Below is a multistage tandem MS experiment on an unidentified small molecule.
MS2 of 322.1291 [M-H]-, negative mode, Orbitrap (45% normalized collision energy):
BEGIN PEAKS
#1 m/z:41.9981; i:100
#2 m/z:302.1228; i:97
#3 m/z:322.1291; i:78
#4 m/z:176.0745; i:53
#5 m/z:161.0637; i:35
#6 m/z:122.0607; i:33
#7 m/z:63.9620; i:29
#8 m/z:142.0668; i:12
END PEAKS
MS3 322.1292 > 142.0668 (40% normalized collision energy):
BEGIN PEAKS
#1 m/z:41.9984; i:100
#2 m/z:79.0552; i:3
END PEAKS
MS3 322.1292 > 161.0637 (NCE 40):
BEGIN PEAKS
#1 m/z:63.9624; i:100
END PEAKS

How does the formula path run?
C14H22F2NO3S- -(C7H13FO2S)-> C7H9FNO-
C14H22F2NO3S- -(C7H9F2NO)-> C7H13O2S-
formula	C14H23F2NO3S
smiles	O=C(NS(=O)(=O)CC1CCCCC1)C1CCCC1C(F)F
